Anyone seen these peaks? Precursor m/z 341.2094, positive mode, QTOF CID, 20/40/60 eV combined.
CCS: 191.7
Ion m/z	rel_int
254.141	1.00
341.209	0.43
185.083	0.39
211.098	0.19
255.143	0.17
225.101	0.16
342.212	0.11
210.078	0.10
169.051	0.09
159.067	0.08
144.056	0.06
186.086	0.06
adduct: [M+H]+
candidate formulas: C15H33FN2OS2 (+0.9 ppm), C15H33O6P (+1.9 ppm), C18H24N6O (+2.8 ppm), C20H30F2S (-4.4 ppm), C13H30FN4O3P (-5.4 ppm); 33 CHNOPSFCl formulas within 10 ppm
formula: C18H24N6O
fragments: 254.141 C14H16N5+, 211.098 C12H11N4+, 185.083 C10H9N4+
smiles: CC(C)NC(=O)C(C)N1CCN(c2nc3ccccn3c2C#N)CC1
